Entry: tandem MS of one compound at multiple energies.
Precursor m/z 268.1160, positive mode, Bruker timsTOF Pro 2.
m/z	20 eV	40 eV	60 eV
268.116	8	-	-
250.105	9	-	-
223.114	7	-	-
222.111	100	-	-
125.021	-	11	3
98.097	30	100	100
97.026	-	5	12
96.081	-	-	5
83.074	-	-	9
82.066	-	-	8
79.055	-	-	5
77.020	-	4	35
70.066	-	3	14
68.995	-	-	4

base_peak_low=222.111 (C10H15F3NO+); base_peak_high=98.097 (C6H12N+)
Which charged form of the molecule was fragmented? [M+H]+. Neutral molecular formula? C11H16F3NO3. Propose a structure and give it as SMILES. CC1(C(=O)O)CCCN(C(=O)CCC(F)(F)F)C1.
